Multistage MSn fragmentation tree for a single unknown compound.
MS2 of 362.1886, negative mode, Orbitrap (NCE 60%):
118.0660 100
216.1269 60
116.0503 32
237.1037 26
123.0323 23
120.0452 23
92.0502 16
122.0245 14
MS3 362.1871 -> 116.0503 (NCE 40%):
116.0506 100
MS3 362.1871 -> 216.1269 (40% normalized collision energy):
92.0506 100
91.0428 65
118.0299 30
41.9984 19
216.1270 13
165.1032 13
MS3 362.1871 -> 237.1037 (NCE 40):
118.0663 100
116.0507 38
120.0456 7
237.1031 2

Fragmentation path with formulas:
C22H24N3O2- -(C14H18N2O2)-> C8H6N-
C22H24N3O2- -(C9H8NO)-> C13H16N2O-
C22H24N3O2- -(C7H11NO)-> C15H13N2O-
{"adduct": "[M-H]-", "formula": "C22H25N3O2", "smiles": "O=C(CCC1CCNC1)Nc1ccc(C(=O)N2CCc3ccccc32)cc1"}
